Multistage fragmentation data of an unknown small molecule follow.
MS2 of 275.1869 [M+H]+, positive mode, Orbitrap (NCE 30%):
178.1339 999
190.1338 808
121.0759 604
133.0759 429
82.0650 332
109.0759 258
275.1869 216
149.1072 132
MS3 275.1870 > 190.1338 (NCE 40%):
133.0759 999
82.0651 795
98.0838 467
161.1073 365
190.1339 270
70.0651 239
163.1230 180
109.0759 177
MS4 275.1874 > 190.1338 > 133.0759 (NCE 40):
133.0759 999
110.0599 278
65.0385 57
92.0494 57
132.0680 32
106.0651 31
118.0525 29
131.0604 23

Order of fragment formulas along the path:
C15H23N4O+ -(C4H7NO)-> C11H16N3+ -(C3H7N)-> C8H9N2+
1. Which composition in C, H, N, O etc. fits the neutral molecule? C15H22N4O
2. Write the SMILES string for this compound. CN1CCN(c2ncccc2CNC(=O)C2CC2)CC1
